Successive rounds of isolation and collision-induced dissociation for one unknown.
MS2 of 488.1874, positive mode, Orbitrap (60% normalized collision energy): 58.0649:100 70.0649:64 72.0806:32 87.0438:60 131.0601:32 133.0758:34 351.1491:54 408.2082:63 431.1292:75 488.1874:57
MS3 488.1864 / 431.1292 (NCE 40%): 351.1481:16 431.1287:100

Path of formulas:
C25H26N7O2S+, minus C3H7N gives C22H19N6O2S+
{"adduct": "[M+H]+", "formula": "C25H25N7O2S", "smiles": "CN1CCN(c2ccc3nc(-c4ccc5nc(-c6ccc(S(N)(=O)=O)cc6)[nH]c5c4)[nH]c3c2)CC1"}
